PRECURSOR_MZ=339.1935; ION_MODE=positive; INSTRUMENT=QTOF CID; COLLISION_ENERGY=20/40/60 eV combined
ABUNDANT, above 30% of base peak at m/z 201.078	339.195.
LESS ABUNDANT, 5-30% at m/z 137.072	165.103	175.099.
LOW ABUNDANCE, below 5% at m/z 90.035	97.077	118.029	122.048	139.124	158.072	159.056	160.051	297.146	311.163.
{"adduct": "[M+H]+", "candidate_formulas": "C18H22N6O (+2.1 ppm), C12H24F2N6O3 (-4.6 ppm), C13H28FN4O3P (-6.2 ppm), C14H28ClFN4O2 (-6.7 ppm); 35 CHNOPSFCl formulas within 10 ppm", "formula": "C18H22N6O", "fragments": "201.078 C10H9N4O+; 175.099 C9H11N4+; 137.072 C7H9N2O+", "smiles": "CCn1nc(C(C)C)cc1C(=O)Nc1cccc(-c2nncn2C)c1"}
